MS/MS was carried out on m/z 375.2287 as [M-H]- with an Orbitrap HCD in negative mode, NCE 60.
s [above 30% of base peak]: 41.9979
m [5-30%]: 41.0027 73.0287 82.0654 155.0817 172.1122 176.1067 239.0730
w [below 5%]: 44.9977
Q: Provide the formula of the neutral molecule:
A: C21H32N2O4
Q: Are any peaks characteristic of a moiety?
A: 41.9979 = cyanate
Q: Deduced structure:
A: COC(=O)CCNC(=O)C(CC(C)C)NC(=O)c1ccc(C(C)(C)C)cc1
